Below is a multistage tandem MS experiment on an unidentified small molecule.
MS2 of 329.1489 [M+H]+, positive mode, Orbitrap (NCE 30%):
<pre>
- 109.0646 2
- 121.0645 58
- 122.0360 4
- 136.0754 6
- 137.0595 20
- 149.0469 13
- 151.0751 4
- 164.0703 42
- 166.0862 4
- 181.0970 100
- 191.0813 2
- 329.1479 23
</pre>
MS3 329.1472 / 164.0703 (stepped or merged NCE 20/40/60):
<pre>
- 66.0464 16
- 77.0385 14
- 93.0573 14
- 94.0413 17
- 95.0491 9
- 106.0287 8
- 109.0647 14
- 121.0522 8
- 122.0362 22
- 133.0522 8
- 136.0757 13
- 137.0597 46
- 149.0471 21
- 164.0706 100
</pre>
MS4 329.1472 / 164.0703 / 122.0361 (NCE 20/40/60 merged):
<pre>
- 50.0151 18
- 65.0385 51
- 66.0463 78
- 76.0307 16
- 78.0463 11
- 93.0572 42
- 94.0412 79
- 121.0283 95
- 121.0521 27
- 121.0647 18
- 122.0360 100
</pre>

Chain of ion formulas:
C18H21N2O4+, minus C9H11NO2 gives C9H10NO2+, minus C2H4N gives C7H6O2+
{"formula": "C18H20N2O4", "smiles": "COc1ccc(CC(=O)NN=Cc2cccc(OC)c2OC)cc1"}
